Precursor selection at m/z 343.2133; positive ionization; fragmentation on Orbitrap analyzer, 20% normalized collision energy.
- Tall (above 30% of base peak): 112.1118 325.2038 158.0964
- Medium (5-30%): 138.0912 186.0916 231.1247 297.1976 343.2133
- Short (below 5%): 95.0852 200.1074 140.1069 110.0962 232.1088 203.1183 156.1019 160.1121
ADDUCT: [M+H]+
NEUTRAL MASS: 342.2056
FORMULA: C19H26N4O2
SMILES: c1(C)ccc(-n2nnc(CC(=O)N3CCCC3C(C)(C)O)c2C)cc1
